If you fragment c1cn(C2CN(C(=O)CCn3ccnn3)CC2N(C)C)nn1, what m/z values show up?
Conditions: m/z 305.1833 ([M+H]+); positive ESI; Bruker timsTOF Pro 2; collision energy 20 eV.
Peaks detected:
moderate (5-30%): 84.082 [C5H10N+], 94.066 [C6H8N+], 112.100 [C6H12N2+], 124.051 [C5H6N3O+], 125.108 [C7H13N2+], 167.119 [C9H15N2O+]
major (above 30% of base peak): 111.092 [C6H11N2+], 141.103 [C7H13N2O+], 236.151 [C11H18N5O+], 262.154, 277.178, 305.184 [C13H21N8O+]
Collision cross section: 232.4
